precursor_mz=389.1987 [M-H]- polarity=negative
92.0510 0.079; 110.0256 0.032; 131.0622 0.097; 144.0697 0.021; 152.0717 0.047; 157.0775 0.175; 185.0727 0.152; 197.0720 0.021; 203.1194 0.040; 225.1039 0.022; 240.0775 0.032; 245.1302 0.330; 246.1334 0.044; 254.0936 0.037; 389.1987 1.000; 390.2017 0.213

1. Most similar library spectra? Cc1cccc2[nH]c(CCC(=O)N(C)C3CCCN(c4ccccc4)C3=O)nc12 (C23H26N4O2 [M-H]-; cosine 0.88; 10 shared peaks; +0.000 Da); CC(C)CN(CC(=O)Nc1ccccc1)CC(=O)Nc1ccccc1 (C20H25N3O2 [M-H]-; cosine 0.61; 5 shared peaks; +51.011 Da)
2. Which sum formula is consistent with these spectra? C23H26N4O2
3. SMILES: C1(=O)C(N(CC)C(=O)CCc2nc3c(C)cccc3[nH]2)CCN1c1ccccc1
4. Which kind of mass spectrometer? Bruker timsTOF Pro 2
5. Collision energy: stepped 20/40/60 eV
6. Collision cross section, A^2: 193.5
